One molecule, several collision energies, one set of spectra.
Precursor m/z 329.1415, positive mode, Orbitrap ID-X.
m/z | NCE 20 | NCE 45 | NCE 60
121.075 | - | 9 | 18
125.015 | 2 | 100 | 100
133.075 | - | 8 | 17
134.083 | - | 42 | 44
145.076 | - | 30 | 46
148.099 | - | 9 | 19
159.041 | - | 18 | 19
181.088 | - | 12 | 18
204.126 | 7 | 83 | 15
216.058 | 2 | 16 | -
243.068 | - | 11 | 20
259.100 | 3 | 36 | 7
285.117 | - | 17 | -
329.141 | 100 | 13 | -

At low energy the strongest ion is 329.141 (C19H22ClN2O+), but at high energy 125.015 (C7H6Cl+) outgrows it.
Question: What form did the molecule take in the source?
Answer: [M+H]+
Question: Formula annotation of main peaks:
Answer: 259.100 C15H16ClN2+, 243.068 C14H12ClN2+, 216.058 C13H11ClN+, 204.126 C12H16N2O+, 181.088 C13H11N+, 148.099 C9H12N2+, 145.076 C9H9N2+, 134.083 C8H10N2+
Question: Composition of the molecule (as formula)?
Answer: C19H21ClN2O
Question: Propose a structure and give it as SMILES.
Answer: CC1CCN(c2cc(N)cc(C(=O)c3ccc(Cl)cc3)c2)CC1
